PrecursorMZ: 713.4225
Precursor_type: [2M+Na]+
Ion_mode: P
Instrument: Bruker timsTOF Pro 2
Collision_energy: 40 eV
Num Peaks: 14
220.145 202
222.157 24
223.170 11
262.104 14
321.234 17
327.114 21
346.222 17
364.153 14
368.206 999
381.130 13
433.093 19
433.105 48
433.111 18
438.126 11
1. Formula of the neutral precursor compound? C18H27N5O2
2. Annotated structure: CC(C)(C)c1nc(CN2CCCCC2c2nnc(C3CCC3)o2)no1
